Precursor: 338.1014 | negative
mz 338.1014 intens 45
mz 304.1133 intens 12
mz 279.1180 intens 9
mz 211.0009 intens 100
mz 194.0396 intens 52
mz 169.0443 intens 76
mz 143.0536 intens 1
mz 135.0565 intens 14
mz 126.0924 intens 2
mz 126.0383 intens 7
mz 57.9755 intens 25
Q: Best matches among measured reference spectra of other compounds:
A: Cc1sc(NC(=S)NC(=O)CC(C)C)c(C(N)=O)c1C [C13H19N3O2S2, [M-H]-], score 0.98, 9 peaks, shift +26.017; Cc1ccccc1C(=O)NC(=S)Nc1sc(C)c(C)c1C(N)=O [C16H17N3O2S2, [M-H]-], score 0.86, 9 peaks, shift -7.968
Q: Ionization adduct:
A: [M-H]-
Q: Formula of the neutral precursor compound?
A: C15H21N3O2S2
Q: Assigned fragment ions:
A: 211.0009 C8H7N2OS2-; 169.0443 C7H9N2OS-; 126.0383 C6H8NS-; 57.9755 CNS-
Q: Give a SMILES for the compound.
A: Cc1sc(NC(=S)NC(=O)C2CCCCC2)c(C(N)=O)c1C
Q: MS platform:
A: Orbitrap ID-X
Q: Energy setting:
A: NCE 20%
